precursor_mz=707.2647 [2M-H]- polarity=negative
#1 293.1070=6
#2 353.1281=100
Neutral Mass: 354.1346
Formula: C17H23ClN2O4
Name: 2-{[1-(4-chloro-2-methoxybenzoyl)azepan-4-yl](methyl)amino}acetic acid
Smiles: COc1cc(Cl)ccc1C(=O)N1CCCC(N(C)CC(=O)O)CC1
Instrument: Bruker timsTOF Pro 2
Collision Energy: 40 eV
Ccs: 248.0
